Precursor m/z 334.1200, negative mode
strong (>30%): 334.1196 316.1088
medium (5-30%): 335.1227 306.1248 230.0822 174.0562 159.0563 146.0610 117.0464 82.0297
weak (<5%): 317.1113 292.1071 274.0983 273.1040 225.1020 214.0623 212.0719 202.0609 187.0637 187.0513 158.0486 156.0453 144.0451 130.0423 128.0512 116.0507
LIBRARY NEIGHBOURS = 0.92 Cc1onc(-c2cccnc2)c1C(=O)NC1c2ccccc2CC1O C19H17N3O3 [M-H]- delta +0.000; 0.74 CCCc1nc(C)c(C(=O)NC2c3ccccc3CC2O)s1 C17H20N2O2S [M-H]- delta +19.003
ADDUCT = [M-H]-
CANDIDATE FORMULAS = C19H17N3O3 (+0.9 ppm), C14H20F3N3OS (-1.9 ppm), C9H23F2N5O2S2 (+3.4 ppm), C13H25ClF3NOS (-7.4 ppm), C10H20F3N3O6 (-9.4 ppm); 60 CHNOPSFCl formulas within 10 ppm
FORMULA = C19H17N3O3
FRAGMENTS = 316.1088 C19H14N3O2-; 174.0562 C10H8NO2-; 159.0563 C9H7N2O-; 146.0610 C9H8NO-; 117.0464 C7H5N2-
GROUPS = amide; alcohol; benzene ring; pyridine
SMILES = Cc1onc(-c2ccccn2)c1C(=O)NC1c2ccccc2CC1O
INSTRUMENT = Bruker timsTOF Pro 2
COLLISION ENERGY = 20/40/60 eV combined
CCS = 178.2
